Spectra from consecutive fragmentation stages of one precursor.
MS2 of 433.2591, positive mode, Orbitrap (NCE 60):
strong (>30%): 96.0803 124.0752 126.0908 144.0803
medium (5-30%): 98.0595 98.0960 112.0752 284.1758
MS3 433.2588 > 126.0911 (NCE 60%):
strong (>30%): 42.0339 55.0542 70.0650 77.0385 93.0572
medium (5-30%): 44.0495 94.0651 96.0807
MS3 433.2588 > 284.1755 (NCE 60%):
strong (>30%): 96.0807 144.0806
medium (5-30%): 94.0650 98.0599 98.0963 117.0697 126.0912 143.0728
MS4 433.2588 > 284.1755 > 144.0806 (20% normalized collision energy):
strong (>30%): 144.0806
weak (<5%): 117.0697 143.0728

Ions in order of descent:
C26H33N4O2+ -(C19H21N3O)-> C7H12NO+
C26H33N4O2+ -(C9H11NO)-> C17H22N3O+ -(C7H12N2O)-> C10H10N+
ADDUCT	[M+H]+
FORMULA	C26H32N4O2
SMILES	c1(C)cc(C)cc(NC(=O)CN2CCC(C(=O)NCCc3c[nH]c4ccccc34)CC2)c1
